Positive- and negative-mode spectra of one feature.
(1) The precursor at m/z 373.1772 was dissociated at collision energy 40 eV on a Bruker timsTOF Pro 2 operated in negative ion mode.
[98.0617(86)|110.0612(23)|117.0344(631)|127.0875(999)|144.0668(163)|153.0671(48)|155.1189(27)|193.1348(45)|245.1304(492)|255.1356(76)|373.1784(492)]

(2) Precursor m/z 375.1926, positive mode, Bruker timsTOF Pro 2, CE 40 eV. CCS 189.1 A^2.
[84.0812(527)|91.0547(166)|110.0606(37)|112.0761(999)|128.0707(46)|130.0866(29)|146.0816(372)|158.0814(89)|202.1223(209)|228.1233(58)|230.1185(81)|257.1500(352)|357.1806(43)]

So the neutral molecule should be 374.1845 from 373.1772 as [M-H]-, 374.1853 from 375.1926 as [M+H]+.
formula: C20H26N2O5
fragments: from the [M+H]+ precursor, 257.1500 C12H21N2O4+; 202.1223 C13H16NO+; 146.0816 C6H12NO3+; 112.0761 C6H10NO+; 84.0812 C5H10N+
smiles: O=C(Cc1ccccc1)N1CCCC(C(=O)N2CCC(O)(C(=O)O)CC2)C1
